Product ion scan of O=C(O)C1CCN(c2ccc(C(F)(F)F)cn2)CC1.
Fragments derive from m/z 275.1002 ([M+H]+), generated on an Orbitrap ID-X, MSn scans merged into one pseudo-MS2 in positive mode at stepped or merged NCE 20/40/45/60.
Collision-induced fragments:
Product m/z    norm. int.     label
55.054         4              C4H7+
67.054         3              C5H7+
68.995         2              CF3+
75.004         10
104.013        15
124.019        4
126.015        8              C6H2F2N+
131.060        3              C8H7N2+
146.021        12             C6H3F3N+
148.037        10             C6H5F3N+
164.032        48
175.048        100            C7H6F3N2+
201.063        20             C9H8F3N2+
227.079        4              C11H10F3N2+
229.095        41             C11H12F3N2+
239.079        6              C12H10F3N2+
257.090        21             C12H12F3N2O+
275.100        85             C12H14F3N2O2+
